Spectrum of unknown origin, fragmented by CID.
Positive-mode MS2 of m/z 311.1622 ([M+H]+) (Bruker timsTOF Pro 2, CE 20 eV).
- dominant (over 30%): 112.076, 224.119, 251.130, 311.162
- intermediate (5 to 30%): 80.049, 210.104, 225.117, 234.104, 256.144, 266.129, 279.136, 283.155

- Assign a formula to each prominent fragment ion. 279.136 C15H15N6+; 224.119 C14H14N3+; 210.104 C13H12N3+; 80.049 C5H6N+
- How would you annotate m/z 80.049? C5H6N+
- Which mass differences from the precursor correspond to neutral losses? CH4O (methanol) to 279.136
- Which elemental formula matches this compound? C16H18N6O
- 2D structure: COC1CN(c2nc3c(cc2C#N)CCC3)CC1c1c[nH]nn1
